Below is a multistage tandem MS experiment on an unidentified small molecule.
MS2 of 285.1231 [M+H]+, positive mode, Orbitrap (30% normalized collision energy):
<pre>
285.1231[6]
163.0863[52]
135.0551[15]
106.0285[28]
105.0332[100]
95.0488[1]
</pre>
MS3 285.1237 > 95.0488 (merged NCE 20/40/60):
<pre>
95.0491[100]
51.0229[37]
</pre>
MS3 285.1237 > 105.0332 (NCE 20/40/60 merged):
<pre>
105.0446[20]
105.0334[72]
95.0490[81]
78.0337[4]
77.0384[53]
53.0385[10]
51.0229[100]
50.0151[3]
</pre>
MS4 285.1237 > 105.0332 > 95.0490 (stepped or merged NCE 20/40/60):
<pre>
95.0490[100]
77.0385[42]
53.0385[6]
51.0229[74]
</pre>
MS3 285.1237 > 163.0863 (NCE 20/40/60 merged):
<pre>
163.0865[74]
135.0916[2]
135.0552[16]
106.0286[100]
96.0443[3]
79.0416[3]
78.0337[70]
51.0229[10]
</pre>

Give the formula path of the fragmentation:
C16H17N2O3+ -(C10H10N2O2)-> C6H7O+
C16H17N2O3+ -(C9H12N2O2)-> C7H5O+
C16H17N2O3+ -(C7H6O2)-> C9H11N2O+
Question: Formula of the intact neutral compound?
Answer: C16H16N2O3
Question: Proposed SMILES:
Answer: O=C(NCCCOC(=O)c1ccccc1)c1ccncc1
